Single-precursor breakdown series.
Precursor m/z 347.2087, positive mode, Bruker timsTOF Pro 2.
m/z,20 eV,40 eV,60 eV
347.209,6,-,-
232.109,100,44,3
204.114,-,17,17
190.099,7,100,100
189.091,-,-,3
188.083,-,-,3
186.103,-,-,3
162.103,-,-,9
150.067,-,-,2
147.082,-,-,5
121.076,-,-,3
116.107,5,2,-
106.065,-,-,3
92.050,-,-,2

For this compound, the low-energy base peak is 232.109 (C12H14N3O2+) and the high-energy base peak is 190.099 (C10H12N3O+).
{"adduct": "[M+H]+", "formula": "C18H26N4O3", "name": "5-[3-(2,6-dimethylmorpholin-4-yl)-3-oxopropyl]-1,3,4-trimethyl-1H,6H,7H-pyrazolo[3,4-b]pyridin-6-one", "smiles": "Cc1nn(C)c2[nH]c(=O)c(CCC(=O)N3CC(C)OC(C)C3)c(C)c12"}
